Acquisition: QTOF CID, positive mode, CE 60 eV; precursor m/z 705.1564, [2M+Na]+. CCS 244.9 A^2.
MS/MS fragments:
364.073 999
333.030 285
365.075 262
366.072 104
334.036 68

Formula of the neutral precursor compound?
C17H15N3O3S
Putative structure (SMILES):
CNC(=O)c1ccccc1NC(=O)c1nc(-c2cccs2)oc1C
Putative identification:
5-methyl-N-[2-(methylcarbamoyl)phenyl]-2-(thiophen-2-yl)-1,3-oxazole-4-carboxamide
